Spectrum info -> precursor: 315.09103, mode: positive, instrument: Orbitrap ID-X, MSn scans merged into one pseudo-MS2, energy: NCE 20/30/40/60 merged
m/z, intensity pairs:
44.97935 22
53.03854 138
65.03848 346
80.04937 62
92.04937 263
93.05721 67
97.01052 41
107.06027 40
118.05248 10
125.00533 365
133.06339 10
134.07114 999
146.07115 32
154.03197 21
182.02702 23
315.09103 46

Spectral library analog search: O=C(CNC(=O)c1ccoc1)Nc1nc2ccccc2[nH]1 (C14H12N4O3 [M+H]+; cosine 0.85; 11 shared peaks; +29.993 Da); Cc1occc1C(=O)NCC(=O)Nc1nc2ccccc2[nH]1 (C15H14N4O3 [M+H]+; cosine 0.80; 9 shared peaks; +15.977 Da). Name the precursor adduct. [M+H]+. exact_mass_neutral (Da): 314.0837. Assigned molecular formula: C15H14N4O2S. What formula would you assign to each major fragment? 134.07114 C7H8N3+, 125.00533 C6H5OS+, 97.01052 C5H5S+. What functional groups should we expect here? amide, benzene ring, thiophene, imidazole. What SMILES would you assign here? Cc1ccsc1C(=O)NCC(=O)Nc1nc2ccccc2[nH]1. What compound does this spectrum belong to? N-(1H-1,3-BENZODIAZOL-2-YL)-2-[(3-METHYLTHIOPHEN-2-YL)FORMAMIDO]ACETAMIDE.
